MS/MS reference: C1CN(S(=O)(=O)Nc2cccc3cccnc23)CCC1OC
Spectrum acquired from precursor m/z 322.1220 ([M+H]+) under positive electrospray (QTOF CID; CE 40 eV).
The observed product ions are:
84.0813,23[C5H10N+]  116.0502,15  116.1077,20[C6H14NO+]  143.0611,100[C9H7N2+]
CCS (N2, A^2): 170.3
